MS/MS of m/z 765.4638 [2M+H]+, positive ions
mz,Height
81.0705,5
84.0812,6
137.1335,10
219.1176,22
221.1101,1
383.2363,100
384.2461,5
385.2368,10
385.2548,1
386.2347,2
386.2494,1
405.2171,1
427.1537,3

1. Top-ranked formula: C20H34N2O3S
2. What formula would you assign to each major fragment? 383.2363 C20H35N2O3S+; 137.1335 C10H17+; 84.0812 C5H10N+
3. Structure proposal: O=C(C1CCC2CCCCC2C1)N1CCC(N2CCS(=O)(=O)CC2)CC1
4. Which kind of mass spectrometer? Bruker timsTOF Pro 2
5. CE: stepped 20/40/60 eV
6. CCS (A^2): 281.9
